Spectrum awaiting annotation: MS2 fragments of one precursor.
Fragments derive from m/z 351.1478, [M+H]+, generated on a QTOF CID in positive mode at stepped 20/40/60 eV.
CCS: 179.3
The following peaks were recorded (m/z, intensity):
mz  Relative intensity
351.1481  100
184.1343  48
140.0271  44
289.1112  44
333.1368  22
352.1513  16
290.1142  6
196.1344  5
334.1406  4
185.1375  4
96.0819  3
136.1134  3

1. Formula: C18H23ClN2O3
2. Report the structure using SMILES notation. O=C(O)CCC1CCCN(C2CCN(c3ccccc3Cl)C2=O)C1
